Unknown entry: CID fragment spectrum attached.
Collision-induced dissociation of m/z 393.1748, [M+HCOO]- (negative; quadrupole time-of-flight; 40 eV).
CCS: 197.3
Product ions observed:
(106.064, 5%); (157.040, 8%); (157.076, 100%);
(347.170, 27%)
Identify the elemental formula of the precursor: C19H23F2N4O3-
Major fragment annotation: 347.170 C18H21F2N4O-, 157.076 C10H9N2-, 106.064 C7H8N-
In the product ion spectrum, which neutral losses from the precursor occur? CH2O2 (formic acid from the adduct) to 347.170
Molecular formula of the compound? C18H22F2N4O
Unsaturation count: 9
What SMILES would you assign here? c1(C(=O)NC2CCN(CC(F)F)CC2)cnn(-c2ccccc2C)c1
